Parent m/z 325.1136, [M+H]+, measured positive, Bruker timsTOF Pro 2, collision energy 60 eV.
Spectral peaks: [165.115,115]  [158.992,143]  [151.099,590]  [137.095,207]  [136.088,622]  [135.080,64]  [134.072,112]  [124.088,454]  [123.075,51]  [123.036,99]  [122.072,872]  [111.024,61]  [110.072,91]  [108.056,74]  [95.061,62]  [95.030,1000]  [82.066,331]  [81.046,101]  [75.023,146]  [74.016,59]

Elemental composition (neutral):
C14H17FN4O2S
Proposed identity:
N-[(5-cyclopropyl-4-methyl-4H-1,2,4-triazol-3-yl)methyl]-2-fluoro-N-methylbenzene-1-sulfonamide
Top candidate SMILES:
CN(Cc1nnc(C2CC2)n1C)S(=O)(=O)c1ccccc1F
